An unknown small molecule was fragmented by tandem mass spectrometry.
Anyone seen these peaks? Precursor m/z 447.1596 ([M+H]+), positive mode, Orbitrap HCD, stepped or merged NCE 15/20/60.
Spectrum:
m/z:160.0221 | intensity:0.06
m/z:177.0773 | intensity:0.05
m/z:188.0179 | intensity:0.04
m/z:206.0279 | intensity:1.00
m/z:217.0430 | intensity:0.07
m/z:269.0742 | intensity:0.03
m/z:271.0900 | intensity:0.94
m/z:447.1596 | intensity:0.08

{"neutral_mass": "446.1525", "precursor_ion": "C23H23N6O2S+", "fragments": "271.0900 C15H15N2OS+, 217.0430 C11H9N2OS+, 160.0221 C9H6NS+", "formula": "C23H22N6O2S", "rdbe": "16", "groups": "amide, benzene ring, piperidine, pyrazole, thiazole, pyrimidine", "smiles": "Cn1cc(-c2cnc(OC3CCN(C(=O)c4nc(-c5ccccc5)cs4)CC3)nc2)cn1"}
